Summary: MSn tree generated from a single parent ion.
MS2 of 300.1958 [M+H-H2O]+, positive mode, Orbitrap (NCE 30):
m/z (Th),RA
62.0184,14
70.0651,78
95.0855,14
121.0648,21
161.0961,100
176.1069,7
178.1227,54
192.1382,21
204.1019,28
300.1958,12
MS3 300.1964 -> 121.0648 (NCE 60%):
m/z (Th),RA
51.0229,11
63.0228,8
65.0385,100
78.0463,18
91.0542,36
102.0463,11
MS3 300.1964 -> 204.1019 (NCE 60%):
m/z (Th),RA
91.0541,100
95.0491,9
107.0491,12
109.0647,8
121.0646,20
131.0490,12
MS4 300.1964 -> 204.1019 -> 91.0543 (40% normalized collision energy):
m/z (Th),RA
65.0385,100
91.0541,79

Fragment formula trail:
C19H26NO2+ -(C11H17NO)-> C8H9O+
C19H26NO2+ -(C7H12)-> C12H14NO2+ -(C5H7NO2)-> C7H7+
Formula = C19H27NO3
Smiles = C1CCN(C(=O)CC2(O)CCCCC2)C1c1ccccc1OC
